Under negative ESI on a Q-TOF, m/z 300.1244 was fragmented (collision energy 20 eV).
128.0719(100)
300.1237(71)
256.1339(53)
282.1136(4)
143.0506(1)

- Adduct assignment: [M-H]-
- Formulas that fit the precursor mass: C9H21ClFN5O3 (-0.1 ppm), C17H19NO4 (+0.9 ppm), C11H25Cl2N3O2 (-2.3 ppm), C15H24FNS2 (-5.8 ppm), C8H18F3N7S (+6.7 ppm); 32 CHNOPSFCl formulas within 10 ppm
- MolecularFormula: C17H19NO4
- Precursor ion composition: C17H18NO4-
- Assign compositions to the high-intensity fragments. 282.1136 C17H16NO3-, 256.1339 C16H18NO2-, 128.0719 C6H10NO2-
- Can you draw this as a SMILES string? O=C(O)C1CCCCN1C(=O)CCc1cc2ccccc2o1
